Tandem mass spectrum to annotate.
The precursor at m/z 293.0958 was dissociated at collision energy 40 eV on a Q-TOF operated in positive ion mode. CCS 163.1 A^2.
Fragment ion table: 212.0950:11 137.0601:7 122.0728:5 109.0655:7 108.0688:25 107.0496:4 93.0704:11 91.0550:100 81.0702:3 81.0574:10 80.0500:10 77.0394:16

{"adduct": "[M+H]+", "precursor_ion": "C14H17N2O3S+", "formula": "C14H16N2O3S", "smiles": "c1cc(OC)c(S(=O)(=O)Nc2cc(C)ccn2)cc1C"}
